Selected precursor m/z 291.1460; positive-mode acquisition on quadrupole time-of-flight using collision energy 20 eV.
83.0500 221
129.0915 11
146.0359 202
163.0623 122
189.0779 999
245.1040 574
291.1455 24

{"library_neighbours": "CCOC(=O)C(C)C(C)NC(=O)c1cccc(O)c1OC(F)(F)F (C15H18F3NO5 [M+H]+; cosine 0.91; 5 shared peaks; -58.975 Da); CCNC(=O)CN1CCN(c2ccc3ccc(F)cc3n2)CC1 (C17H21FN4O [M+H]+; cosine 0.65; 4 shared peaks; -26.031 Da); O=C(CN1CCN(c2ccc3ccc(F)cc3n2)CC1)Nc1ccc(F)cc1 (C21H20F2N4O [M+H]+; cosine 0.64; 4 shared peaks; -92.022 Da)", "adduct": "[M+H]+", "formula": "C14H18N4O3", "neutral_losses": "C2H6O (ethanol) to 245.1040", "groups": "ester, amide, pyrazole, pyrimidine", "smiles": "CCOC(=O)C(C)C(C)NC(=O)c1cc2ncccn2n1"}
